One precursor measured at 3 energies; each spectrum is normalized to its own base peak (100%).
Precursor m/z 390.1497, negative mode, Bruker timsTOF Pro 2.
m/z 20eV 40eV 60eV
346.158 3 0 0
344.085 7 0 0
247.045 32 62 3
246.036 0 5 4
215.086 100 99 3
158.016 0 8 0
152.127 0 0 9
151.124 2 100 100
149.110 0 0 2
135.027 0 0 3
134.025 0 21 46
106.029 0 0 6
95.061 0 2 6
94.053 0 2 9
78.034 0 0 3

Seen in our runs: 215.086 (C9H15N2O2S-) tops the low-energy scan, 151.124 (C9H15N2-) tops the high-energy scan.
{"adduct": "[M-H]-", "fragments": "215.086 C9H15N2O2S-; 151.124 C9H15N2-", "formula": "C19H25N3O4S", "name": "1-{[3,5-dimethyl-1-(2-methylpropyl)-1H-pyrazol-4-yl]sulfonyl}-1,2,3,4-tetrahydroquinoline-4-carboxylic acid", "smiles": "Cc1nn(CC(C)C)c(C)c1S(=O)(=O)N1CCC(C(=O)O)c2ccccc21"}
